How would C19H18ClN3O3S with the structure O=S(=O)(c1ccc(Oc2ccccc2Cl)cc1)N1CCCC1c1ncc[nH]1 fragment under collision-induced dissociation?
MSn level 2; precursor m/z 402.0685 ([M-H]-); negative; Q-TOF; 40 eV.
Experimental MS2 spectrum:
(107.062, 216) [C6H7N2-],(203.027, 51),(266.989, 71) [C12H8ClO3S-],(282.000, 999) [C12H9ClNO3S-]
